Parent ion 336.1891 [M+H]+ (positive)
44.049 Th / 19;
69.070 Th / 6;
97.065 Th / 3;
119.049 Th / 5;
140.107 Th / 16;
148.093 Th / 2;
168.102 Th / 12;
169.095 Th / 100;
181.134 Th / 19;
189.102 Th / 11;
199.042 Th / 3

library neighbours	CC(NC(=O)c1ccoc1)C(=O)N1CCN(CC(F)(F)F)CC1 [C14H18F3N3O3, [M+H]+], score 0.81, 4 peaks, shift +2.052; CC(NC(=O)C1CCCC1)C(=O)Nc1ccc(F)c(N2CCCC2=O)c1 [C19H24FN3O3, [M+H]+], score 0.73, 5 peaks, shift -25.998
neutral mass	335.1821
candidate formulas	C20H27ClFN (+0.6 ppm), C15H24F3N3O2 (-0.7 ppm), C16H28F2NO2P (-2.2 ppm), C8H24F3N9S (-2.8 ppm); 15 CHNOPSFCl formulas within 5 ppm
formula	C15H24F3N3O2
instrument	Orbitrap ID-X
collision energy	NCE 30%
